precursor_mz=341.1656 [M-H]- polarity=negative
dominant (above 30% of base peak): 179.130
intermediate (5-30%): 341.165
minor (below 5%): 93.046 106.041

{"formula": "C15H26N4O3S", "fragments": "179.130 C9H15N4-, 106.041 C5H4N3-, 93.046 C5H5N2-", "groups": "tertiary amine; sulfonamide; piperazine; imidazole", "smiles": "CCN1CCN(S(=O)(=O)CCC2CCCO2)CC1c1ncc[nH]1", "instrument": "Bruker timsTOF Pro 2", "collision_energy": "stepped 20/40/60 eV", "ccs": "189.4"}
